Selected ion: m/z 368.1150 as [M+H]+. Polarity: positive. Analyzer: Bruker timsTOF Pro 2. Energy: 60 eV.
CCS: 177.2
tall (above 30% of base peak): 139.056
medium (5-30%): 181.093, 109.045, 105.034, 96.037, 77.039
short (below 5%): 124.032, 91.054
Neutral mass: 367.1076
Any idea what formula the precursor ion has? C18H23FNO2S2+
Determine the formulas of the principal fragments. 139.056 C8H8FO+; 105.034 C7H5O+; 77.039 C6H5+
Looking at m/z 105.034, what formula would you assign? C7H5O+
What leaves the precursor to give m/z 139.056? C10H15NOS2
Any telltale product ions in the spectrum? 109.045 = fluorobenzyl; 91.054 = benzyl/tropylium; 77.039 = phenyl
Which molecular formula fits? C18H22FNO2S2
Number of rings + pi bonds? 8
Detected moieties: methoxy; benzene ring; thiazole; aryl fluoride
Structure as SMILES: COc1ccc(CS(=O)Cc2csc(C3CCCCC3)n2)cc1F
